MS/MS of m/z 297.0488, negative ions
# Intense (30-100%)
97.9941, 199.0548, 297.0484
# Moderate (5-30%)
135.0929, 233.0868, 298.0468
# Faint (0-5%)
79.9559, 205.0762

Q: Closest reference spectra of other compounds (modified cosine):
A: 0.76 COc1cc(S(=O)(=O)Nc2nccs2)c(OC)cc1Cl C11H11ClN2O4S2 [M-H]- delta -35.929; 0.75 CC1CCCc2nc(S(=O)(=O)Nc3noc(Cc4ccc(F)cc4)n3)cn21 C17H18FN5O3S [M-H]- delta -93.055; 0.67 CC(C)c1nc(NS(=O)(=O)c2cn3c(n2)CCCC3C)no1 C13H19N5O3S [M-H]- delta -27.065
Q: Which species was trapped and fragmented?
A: [M-H]-
Q: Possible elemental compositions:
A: C18H12ClFO (0.0 ppm), C11H6N8O3 (-0.7 ppm), C11H14N4O2S2 (+0.9 ppm), C10H14Cl2F2N4 (-0.9 ppm), C18H15ClS (-7.5 ppm); 62 CHNOPSFCl formulas within 10 ppm
Q: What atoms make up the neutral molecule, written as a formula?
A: C11H14N4O2S2
Q: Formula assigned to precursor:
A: C11H13N4O2S2-
Q: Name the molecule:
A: 5-methyl-N-(1,3-thiazol-2-yl)-5H,6H,7H,8H-imidazo[1,2-a]pyridine-2-sulfonamide
Q: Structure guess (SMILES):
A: CC1CCCc2nc(S(=O)(=O)Nc3nccs3)cn21
Q: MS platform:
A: Bruker timsTOF Pro 2
Q: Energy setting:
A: stepped 20/40/60 eV
Q: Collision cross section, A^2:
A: 228.4
